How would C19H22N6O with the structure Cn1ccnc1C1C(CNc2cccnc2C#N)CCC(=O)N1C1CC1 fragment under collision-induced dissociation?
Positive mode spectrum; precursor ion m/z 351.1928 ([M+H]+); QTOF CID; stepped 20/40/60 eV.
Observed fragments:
83.061 94 C4H7N2+
95.061 109 C5H7N2+
105.045 90 C6H5N2+
121.077 542 C7H9N2+
132.056 116 C7H6N3+
133.077 230 C8H9N2+
135.092 353 C8H11N2+
163.087 999 C9H11N2O+
220.145 912 C12H18N3O+
232.145 118 C13H18N3O+
294.135 280 C16H16N5O+
351.193 433 C19H23N6O+
CCS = 180.5
